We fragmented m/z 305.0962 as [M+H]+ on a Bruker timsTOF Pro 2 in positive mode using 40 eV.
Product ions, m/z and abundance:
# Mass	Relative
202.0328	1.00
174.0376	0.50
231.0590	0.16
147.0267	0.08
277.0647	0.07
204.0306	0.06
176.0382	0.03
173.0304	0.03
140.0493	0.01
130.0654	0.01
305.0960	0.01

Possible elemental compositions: C8H16N8OS2 (+0.2 ppm), C15H16N2O3S (+2.5 ppm), C14H19Cl2FN2 (-6.6 ppm); 59 CHNOPSFCl formulas within 10 ppm. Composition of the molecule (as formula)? C15H16N2O3S. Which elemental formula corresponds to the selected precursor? C15H17N2O3S+. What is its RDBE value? 9. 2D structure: CCOC(=O)CNC(=O)c1ccc(-c2cccs2)nc1C. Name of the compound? ethyl 2-{[2-methyl-6-(thiophen-2-yl)pyridin-3-yl]formamido}acetate.
